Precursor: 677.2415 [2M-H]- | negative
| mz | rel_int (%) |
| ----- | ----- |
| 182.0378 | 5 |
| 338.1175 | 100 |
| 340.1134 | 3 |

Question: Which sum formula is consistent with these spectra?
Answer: C17H22ClNO4
Question: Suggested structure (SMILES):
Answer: Cc1cc(Cl)c(C(=O)NCC(C(=O)O)C2CCOCC2)cc1C
Question: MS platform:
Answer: Bruker timsTOF Pro 2
Question: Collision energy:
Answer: 20/40/60 eV combined
Question: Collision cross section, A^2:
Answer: 249.0
